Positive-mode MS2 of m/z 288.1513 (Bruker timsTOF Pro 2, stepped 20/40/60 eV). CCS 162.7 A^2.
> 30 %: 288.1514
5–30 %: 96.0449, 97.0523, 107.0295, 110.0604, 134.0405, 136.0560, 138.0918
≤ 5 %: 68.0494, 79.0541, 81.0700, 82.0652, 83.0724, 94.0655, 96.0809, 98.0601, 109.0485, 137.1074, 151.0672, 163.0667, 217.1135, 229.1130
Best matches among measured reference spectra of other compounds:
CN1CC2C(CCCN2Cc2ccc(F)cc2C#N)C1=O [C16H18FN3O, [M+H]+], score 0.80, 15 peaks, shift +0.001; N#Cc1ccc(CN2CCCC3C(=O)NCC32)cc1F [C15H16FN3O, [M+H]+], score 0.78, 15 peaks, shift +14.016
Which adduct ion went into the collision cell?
[M+H]+
Formulas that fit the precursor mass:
C16H18FN3O (+2.2 ppm), C14H23FNO2P (-3.6 ppm), C11H24F2NO3P (-7.5 ppm), C11H21N5O2S (+8.5 ppm); 17 CHNOPSFCl formulas within 10 ppm
Q: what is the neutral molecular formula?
C16H18FN3O
Detected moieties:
lactam, tertiary amine, nitrile, benzene ring, piperidine, aryl fluoride
Annotated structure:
CN1CC2C(CCCN2Cc2cc(F)ccc2C#N)C1=O
Give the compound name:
2-{[(4aR,7aS)-6-methyl-5-oxo-octahydro-1H-pyrrolo[3,4-b]pyridin-1-yl]methyl}-4-fluorobenzonitrile
